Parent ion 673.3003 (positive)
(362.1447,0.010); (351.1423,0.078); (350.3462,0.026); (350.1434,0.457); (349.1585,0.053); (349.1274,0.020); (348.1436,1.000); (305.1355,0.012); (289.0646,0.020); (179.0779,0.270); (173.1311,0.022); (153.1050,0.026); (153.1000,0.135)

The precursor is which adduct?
[2M+Na]+
What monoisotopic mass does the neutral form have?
325.1557
Write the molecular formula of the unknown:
C16H24ClN3O2
Structure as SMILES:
C(C)C(NC(=O)NC(C)C(=O)NCCC)c1ccc(Cl)cc1
Which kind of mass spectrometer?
Bruker timsTOF Pro 2
Which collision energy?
60 eV
Collision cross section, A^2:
261.9
